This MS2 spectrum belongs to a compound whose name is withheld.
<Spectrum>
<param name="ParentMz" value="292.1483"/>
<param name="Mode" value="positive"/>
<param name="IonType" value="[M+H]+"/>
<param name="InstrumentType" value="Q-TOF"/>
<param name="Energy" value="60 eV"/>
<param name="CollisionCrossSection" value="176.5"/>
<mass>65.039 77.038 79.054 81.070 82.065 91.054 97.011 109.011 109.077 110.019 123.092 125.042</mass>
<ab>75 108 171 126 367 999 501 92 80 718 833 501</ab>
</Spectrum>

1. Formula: C15H21N3OS
2. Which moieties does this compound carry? amide; thiophene; pyrazole
3. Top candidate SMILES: c1(C)c(CC(=O)NCc2ccc(CC)s2)c(C)nn1C
